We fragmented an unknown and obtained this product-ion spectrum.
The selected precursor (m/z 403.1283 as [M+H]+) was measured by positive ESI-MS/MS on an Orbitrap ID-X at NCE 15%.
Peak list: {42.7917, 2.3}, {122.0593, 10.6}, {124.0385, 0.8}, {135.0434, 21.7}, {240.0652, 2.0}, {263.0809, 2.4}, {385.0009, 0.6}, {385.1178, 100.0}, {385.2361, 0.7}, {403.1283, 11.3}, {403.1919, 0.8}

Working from [M+H]+: M = 403.1283 - 1.0073 = 402.1210 Da.
89 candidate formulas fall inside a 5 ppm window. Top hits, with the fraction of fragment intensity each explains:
C13H16F2N8O5 -0.4 ppm, 97%
C18H19ClN6O3 +0.8 ppm, 97%
C23H18N2O5 -1.4 ppm, 97%
Fragment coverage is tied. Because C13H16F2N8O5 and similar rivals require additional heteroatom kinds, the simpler C23H18N2O5 is chosen (-1.4 ppm; RDBE 16).
Explaining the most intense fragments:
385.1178 C23H17N2O4+, loss of water (H2O)
135.0434 C8H7O2+, loss of C15H12N2O3; methylenedioxybenzyl or methoxybenzoyl
122.0593 C7H8NO+, loss of C16H11NO4
Solution: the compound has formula C23H18N2O5 and SMILES O=C(CC1(O)C(=O)N(Cc2ccc3c(c2)OCO3)c2ccccc21)c1ccccn1.
